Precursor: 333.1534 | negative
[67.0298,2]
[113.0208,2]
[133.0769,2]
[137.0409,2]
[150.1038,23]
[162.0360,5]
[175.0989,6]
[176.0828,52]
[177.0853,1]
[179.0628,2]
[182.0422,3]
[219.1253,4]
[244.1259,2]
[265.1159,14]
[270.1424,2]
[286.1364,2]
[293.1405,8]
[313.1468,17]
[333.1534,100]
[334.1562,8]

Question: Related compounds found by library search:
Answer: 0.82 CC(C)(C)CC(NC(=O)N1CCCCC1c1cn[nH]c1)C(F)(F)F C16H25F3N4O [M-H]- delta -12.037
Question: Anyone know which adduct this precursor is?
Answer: [M-H]-
Question: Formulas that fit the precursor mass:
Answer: C9H22ClF3N8 (-0.4 ppm), C17H20F2N4O (+0.5 ppm), C18H29Cl2F (-7.1 ppm), C19H23FO4 (+7.9 ppm); 40 CHNOPSFCl formulas within 10 ppm
Question: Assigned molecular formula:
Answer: C17H20F2N4O
Question: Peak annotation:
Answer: 313.1468 C17H18FN4O-; 293.1405 C17H17N4O-; 265.1159 C14H15F2N2O-; 176.0828 C9H10N3O-; 150.1038 C8H12N3-
Question: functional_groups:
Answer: urea; benzene ring; piperidine; pyrazole; aryl fluoride
Question: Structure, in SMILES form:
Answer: N1(C(=O)NC(C)c2cccc(F)c2F)CCCCC1c1cn[nH]c1
Question: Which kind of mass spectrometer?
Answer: Bruker timsTOF Pro 2
Question: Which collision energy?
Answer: 20 eV
Question: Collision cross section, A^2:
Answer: 176.9
